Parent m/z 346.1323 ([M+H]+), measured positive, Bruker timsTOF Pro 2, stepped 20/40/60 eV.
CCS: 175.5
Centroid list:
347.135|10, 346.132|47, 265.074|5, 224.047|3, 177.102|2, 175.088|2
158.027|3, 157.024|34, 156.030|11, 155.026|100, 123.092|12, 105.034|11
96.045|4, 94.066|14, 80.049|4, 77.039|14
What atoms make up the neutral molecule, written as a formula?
C18H20ClN3O2
Structural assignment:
COc1ccc(CNC2CC(=O)N(C)C2c2cccnc2)cc1Cl
